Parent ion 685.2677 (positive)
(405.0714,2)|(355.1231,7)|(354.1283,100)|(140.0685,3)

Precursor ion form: [2M+Na]+
Exact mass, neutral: 331.1395
Proposed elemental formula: C16H20F3NO3
RDBE: 6
Structure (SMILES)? COc1ccc(CNC(=O)CC(F)(F)F)cc1OC1CCCC1
MS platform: Bruker timsTOF Pro 2
Energy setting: 20/40/60 eV combined
CCS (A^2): 244.8
